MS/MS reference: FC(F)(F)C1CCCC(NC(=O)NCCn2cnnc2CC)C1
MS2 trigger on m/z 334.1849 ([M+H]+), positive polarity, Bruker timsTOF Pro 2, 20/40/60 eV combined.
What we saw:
87.055:320[C3H7N2O+] 111.061:29[C7H8F+] 131.067:21[C7H9F2+] 237.122:999[C10H16F3N2O+] 334.185:133[C14H23F3N5O+]
Collision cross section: 173.9
